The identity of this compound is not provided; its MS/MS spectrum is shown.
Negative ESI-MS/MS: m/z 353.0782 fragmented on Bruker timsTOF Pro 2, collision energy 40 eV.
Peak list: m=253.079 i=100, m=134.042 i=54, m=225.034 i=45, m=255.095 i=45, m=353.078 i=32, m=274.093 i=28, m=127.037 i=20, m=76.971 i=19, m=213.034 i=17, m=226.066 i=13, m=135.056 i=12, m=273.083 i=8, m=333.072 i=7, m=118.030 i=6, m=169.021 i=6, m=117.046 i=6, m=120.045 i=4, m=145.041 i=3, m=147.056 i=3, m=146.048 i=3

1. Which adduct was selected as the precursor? [M-H]-
2. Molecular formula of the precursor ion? C16H15F2N2O3S-
3. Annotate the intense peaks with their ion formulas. 273.083 C15H11F2N2O-, 225.034 C9H9N2O3S-, 135.056 C7H7N2O-, 127.037 C7H5F2-, 76.971 CHO2S-
4. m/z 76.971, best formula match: CHO2S-
5. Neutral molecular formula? C16H16F2N2O3S
6. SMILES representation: O=S(C)(=O)Nc1cccc(C(=O)NCCc2c(F)cccc2F)c1
7. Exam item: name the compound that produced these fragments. N-[2-(2,6-difluorophenyl)ethyl]-3-methanesulfonamidobenzamide
